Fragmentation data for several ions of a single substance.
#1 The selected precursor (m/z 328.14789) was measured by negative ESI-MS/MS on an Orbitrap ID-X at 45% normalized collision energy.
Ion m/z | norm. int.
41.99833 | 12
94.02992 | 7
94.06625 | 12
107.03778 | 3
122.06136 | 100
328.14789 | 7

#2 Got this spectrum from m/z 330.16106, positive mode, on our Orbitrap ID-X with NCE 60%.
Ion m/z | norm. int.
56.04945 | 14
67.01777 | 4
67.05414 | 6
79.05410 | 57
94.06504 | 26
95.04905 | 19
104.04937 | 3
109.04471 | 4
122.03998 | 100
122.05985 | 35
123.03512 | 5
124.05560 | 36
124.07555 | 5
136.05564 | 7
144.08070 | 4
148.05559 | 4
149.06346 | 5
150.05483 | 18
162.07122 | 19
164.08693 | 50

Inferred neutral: 329.1552 from 328.14789 as [M-H]-, 329.1538 from 330.16106 as [M+H]+
FORMULA	C18H20FN3O2
FRAGMENTS	from the [M-H]- precursor, 122.06136 C7H8NO-; 94.06625 C6H8N-; 94.02992 C5H4NO-; 41.99833 CNO-
SMILES	CCc1cc(C(=O)NC2CCN(c3ccccc3F)C2)cc(=O)[nH]1
